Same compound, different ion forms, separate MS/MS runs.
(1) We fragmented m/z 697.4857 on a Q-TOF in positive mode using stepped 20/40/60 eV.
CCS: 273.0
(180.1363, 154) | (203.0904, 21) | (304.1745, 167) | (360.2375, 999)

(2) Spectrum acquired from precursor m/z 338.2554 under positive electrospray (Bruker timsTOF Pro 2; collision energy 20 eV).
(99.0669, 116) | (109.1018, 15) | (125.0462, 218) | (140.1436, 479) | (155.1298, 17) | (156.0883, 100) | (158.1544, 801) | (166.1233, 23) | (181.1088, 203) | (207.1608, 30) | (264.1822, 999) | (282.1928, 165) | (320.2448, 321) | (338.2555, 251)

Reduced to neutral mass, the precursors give 337.2482 from 697.4857 as [2M+Na]+, 337.2481 from 338.2554 as [M+H]+.
Formula: C17H31N5O2
Fragments: from the [M+H]+ precursor, 320.2448 C17H30N5O+; 264.1822 C13H22N5O+; 158.1544 C9H20NO+; 140.1436 C9H18N+; 125.0462 C4H5N4O+
Smiles: CN(CC1(O)CCCCCC1)C(=O)NCc1ncnn1C(C)(C)C
